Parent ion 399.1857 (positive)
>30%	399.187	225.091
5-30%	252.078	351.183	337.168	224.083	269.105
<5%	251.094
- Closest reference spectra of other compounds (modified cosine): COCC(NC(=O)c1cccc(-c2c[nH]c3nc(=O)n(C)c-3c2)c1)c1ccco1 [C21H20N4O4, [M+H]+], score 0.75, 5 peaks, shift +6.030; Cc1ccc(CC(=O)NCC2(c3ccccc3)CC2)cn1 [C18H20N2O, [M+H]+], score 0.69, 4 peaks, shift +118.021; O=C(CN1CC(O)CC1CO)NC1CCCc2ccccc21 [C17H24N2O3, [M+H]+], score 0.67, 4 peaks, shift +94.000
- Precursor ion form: [M+H]+
- Formulas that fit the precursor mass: C21H26N4O2S (+2.0 ppm), C10H26ClF3N8O3 (+4.0 ppm), C15H28ClF5N2O2 (+6.2 ppm), C12H27ClF4N6O2 (-9.0 ppm), C11H28ClN10O2P (-9.7 ppm); 102 CHNOPSFCl formulas within 10 ppm
- Which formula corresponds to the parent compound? C21H26N4O2S
- Assign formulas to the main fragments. 269.105 C14H13N4O2+, 252.078 C14H10N3O2+, 224.083 C13H10N3O+
- Which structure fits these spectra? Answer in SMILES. CCC(CC)(CNC(=O)c1cccc(-c2c[nH]c3nc(=O)n(C)c-3c2)c1)SC
- Instrument: Bruker timsTOF Pro 2
- Energy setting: stepped 20/40/60 eV
- Collision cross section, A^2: 215.5
